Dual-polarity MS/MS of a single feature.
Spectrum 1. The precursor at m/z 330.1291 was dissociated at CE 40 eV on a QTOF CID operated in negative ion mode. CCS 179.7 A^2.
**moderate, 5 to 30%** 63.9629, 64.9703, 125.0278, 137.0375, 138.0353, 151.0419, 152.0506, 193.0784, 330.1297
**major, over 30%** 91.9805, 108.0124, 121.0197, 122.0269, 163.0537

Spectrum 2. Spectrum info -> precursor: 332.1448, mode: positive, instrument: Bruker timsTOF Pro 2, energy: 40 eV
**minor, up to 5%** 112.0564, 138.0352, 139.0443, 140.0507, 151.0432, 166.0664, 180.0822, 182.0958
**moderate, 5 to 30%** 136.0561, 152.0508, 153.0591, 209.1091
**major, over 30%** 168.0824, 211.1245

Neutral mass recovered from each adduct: 331.1364 from 330.1291 as [M-H]-, 331.1375 from 332.1448 as [M+H]+.
formula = C14H22FN3O3S
fragments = from the [M-H]- precursor, 193.0784 C10H10FN2O-, 163.0537 C5H11N2O2S-, 108.0124 C2H6NO2S-, 91.9805 CH2NO2S-, 64.9703 HO2S-
smiles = CCCNS(=O)(=O)N1CCN(c2ccc(F)cc2OC)CC1
